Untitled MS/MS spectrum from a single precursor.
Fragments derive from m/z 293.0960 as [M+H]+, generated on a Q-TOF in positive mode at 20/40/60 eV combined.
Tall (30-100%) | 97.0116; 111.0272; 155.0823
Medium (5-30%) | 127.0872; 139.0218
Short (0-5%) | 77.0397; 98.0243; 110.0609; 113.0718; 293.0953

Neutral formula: C14H16N2O3S. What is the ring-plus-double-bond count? 8. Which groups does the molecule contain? amide; imide; thiophene. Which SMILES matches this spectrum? O=C1CC(N(C(=O)CCc2ccsc2)C2CC2)C(=O)N1.
